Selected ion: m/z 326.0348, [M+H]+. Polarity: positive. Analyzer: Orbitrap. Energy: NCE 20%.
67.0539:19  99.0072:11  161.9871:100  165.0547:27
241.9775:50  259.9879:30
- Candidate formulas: C8H12ClF4N3O2S (+0.1 ppm), C15H13Cl2NO3 (+0.8 ppm), C10H12FNO8S (+2.3 ppm), C10H13Cl2F4NO2 (+4.9 ppm); 43 CHNOPSFCl formulas within 5 ppm
- MolecularFormula: C15H13Cl2NO3
- For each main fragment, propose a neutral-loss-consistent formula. 259.9879 C10H8Cl2NO3+; 241.9775 C10H6Cl2NO2+; 161.9871 C6H6Cl2N+
- Which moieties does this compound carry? carboxylic acid, amide, benzene ring, aryl chloride
- Give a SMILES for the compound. O=C(O)C1C2C=CC(C2)C1C(=O)Nc1ccc(Cl)c(Cl)c1
